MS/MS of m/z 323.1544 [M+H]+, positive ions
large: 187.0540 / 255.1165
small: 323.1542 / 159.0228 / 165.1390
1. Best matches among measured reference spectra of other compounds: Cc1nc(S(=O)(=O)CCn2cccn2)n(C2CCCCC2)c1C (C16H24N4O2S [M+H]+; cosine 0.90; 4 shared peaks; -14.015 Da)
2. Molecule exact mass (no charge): 322.1463
3. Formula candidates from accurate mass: C15H19F5N2 (+0.9 ppm), C12H23FN4O3S (-1.1 ppm), C15H28ClO3P (+2.1 ppm), C15H22N4O2S (+2.4 ppm), C14H26O6S (+6.6 ppm); 39 CHNOPSFCl formulas within 10 ppm
4. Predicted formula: C15H22N4O2S
5. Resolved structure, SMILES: Cc1nc(S(=O)(=O)CCn2cccn2)n(C2CCCC2)c1C
6. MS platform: Bruker timsTOF Pro 2
7. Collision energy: 20 eV
8. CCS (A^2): 170.9
